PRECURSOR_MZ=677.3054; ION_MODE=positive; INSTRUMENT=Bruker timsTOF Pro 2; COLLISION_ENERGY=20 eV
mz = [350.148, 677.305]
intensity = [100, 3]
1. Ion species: [2M+Na]+
2. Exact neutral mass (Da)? 327.1583
3. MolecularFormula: C18H21N3O3
4. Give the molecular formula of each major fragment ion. 350.148 C18H21N3NaO3+
